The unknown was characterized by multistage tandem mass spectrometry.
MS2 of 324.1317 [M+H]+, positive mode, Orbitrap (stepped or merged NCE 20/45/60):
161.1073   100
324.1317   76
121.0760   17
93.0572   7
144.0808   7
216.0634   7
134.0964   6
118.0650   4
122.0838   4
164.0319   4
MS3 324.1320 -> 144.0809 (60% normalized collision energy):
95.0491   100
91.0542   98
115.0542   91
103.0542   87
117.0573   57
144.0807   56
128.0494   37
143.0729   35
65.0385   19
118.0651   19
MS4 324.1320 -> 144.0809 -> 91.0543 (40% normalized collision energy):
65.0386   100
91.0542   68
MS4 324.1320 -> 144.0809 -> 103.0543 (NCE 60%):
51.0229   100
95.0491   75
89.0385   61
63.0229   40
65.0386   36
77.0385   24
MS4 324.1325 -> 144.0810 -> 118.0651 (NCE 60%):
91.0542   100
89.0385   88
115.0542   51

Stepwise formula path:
C16H17F3N3O+ -(C6H7F3N2O)-> C10H10N+ -(C3H3N)-> C7H7+
C16H17F3N3O+ -(C6H7F3N2O)-> C10H10N+ -(C2H3N)-> C8H7+
C16H17F3N3O+ -(C6H7F3N2O)-> C10H10N+ -(C2H2)-> C8H8N+
Write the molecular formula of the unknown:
C16H16F3N3O
What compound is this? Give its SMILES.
Cc1cc(N2CCC(Oc3ccc(C(F)(F)F)cn3)C2)ccn1
